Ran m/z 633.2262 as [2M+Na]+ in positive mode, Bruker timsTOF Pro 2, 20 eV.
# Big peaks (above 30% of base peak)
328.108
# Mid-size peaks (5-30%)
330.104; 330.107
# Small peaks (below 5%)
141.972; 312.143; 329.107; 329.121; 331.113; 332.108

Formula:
C15H19N3O2S
Top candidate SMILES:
CCOc1ncccc1CNC(=O)Cc1csc(CC)n1
